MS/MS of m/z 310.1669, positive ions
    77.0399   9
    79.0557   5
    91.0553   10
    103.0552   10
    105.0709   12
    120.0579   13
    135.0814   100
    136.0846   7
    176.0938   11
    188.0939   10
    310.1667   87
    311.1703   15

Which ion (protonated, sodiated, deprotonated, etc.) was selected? [M+H]+
Formula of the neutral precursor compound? C17H19N5O
Which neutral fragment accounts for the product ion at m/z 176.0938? C9H10O
Any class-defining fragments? 91.0553 = benzyl/tropylium, 77.0399 = phenyl
Which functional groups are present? methoxy, benzene ring, imidazole, pyrimidine
Putative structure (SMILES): COc1cc(CNc2ncnc3c2ncn3C2CC2)ccc1C
Instrument: Bruker timsTOF Pro 2
Which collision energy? stepped 20/40/60 eV
Collision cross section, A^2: 175.9
